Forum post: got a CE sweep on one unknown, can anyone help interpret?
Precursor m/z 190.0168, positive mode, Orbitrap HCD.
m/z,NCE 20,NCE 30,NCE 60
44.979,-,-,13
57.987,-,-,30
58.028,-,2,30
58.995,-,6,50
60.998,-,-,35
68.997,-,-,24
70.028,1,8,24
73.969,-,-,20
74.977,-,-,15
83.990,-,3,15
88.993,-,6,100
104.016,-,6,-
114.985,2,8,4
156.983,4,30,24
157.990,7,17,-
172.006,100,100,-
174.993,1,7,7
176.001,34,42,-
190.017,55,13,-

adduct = [M+H]+
fragments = 176.001 C5H6NO4S+; 172.006 C6H6NO3S+; 157.990 C5H4NO3S+; 156.983 C5H3NO3S+; 83.990 C3H2NS+
formula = C6H7NO4S
smiles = C(=O)(O)c1c(OC)nsc1OC
